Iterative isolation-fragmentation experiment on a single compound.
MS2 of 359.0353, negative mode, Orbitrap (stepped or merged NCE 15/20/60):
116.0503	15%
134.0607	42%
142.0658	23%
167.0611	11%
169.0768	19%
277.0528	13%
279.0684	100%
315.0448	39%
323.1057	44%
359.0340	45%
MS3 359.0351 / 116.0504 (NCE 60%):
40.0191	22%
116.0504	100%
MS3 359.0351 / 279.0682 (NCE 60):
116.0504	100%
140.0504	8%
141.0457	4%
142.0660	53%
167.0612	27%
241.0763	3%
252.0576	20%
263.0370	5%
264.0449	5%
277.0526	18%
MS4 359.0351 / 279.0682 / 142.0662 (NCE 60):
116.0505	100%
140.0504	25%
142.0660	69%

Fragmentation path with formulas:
C18H13Cl2N2O2-, minus C10H7Cl2NO2 gives C8H6N-
C18H13Cl2N2O2-, minus CHClO2 gives C17H12ClN2-, minus C7H4ClN gives C10H8N-
1. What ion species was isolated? [M-H]-
2. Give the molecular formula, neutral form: C18H14Cl2N2O2
3. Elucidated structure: O=C(O)C1Cc2c([nH]c3ccccc23)C(c2ccc(Cl)cc2Cl)N1
4. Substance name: GNF-Pf-4188
